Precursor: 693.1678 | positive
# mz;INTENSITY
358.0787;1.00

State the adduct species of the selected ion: [2M+Na]+. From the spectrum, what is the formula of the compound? C16H12F3N3O2. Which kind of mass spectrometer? Bruker timsTOF Pro 2. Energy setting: 40 eV. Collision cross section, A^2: 257.2.
